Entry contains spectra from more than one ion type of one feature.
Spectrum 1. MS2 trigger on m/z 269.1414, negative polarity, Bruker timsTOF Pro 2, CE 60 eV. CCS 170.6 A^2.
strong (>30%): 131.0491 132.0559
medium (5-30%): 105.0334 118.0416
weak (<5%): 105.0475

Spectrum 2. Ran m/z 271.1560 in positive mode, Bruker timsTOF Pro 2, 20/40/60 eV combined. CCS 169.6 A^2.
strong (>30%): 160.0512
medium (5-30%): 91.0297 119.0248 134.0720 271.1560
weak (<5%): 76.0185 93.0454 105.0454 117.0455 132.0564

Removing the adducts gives 270.1487 from 269.1414 as [M-H]-, 270.1487 from 271.1560 as [M+H]+.
Candidate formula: C15H18N4O. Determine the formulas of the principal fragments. from the [M+H]+ precursor, 160.0512 C8H6N3O+, 134.0720 C7H8N3+, 117.0455 C7H5N2+, 91.0297 C5H3N2+. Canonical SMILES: CC1CC1C1CC1NC(=O)Nc1ccc2nccn2c1.
